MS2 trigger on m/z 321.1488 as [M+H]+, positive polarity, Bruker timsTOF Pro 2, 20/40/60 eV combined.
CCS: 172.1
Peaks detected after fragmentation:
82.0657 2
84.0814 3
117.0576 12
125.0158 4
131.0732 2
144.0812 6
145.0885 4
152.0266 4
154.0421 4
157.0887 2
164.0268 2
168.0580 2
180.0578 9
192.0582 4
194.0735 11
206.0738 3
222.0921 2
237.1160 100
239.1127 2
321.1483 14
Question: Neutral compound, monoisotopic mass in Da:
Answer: 320.1404
Question: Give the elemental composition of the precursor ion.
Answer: C16H22ClN4O+
Question: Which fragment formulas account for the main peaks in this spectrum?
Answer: 237.1160 C13H18ClN2+; 194.0735 C11H13ClN+; 180.0578 C10H11ClN+; 152.0266 C8H7ClN+; 145.0885 C10H11N+; 144.0812 C10H10N+; 125.0158 C7H6Cl+; 117.0576 C8H7N+
Question: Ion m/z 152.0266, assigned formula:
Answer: C8H7ClN+
Question: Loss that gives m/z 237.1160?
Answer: C3H4N2O
Question: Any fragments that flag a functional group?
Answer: 125.0158 = chlorobenzyl
Question: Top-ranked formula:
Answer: C16H21ClN4O
Question: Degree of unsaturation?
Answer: 8
Question: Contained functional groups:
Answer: tertiary amine; aniline nitrogen; benzene ring; aryl chloride
Question: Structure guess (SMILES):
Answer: Cc1nnc(CN2CCCN(c3cccc(Cl)c3C)CC2)o1
